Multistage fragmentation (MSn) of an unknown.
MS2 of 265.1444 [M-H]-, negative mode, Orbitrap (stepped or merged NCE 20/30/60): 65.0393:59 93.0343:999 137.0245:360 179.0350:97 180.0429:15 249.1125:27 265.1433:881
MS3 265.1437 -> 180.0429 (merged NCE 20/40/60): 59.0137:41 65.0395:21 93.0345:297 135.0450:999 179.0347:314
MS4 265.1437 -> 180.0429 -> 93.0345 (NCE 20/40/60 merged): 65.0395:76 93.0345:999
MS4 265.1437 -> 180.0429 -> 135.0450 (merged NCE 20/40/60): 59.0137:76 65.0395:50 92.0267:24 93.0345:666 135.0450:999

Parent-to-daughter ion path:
C15H21O4- -(C6H13)-> C9H8O4- -(C3H3O3)-> C6H5O-
C15H21O4- -(C6H13)-> C9H8O4- -(CHO2)-> C8H7O2-
FORMULA	C15H22O4
SMILES	CC(C)CCCC(C)(O)c1ccc(C(=O)O)cc1O
NAME	S-Sydonic acid
MAIN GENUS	Aspergillus
